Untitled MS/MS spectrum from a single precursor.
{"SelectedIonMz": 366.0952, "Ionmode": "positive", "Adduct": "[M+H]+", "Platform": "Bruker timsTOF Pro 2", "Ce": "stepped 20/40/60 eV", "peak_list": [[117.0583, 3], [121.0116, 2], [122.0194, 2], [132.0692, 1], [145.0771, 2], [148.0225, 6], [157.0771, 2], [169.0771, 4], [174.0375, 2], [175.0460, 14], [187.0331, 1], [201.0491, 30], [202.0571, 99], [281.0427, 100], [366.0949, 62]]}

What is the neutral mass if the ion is [M+H]+? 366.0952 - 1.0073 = 365.0879 Da.
Elemental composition C16H19N3O3S2 (+3.1 ppm, RDBE 9), picked from 120 formulas within 10 ppm.
Candidate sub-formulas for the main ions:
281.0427 C12H13N2O2S2+, loss of C4H7NO
201.0491 C11H9N2S+, loss of C5H11NO3S
175.0460 C10H9NS+, loss of C6H11N2O3S
148.0225 C8H6NS+, loss of C8H14N2O3S
Which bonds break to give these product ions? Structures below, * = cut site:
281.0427 *CCc1nc(-c2ccc(NS(C)(=O)=O)cc2)cs1
201.0491 *CCc1nc(-c2ccc(N*)cc2)cs1
175.0460 *Cc1nc(-c2ccc(*)cc2)cs1
The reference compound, N1(CCc2nc(-c3ccc(NS(C)(=O)=O)cc3)cs2)CCCC1=O, has the formula C16H19N3O3S2.
